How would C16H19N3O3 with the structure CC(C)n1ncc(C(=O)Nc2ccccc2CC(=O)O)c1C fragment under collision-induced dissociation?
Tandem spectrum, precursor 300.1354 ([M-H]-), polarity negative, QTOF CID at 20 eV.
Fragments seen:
81.0452 51 C4H5N2-
123.0929 176 C7H11N2-
256.1456 999 C15H18N3O-
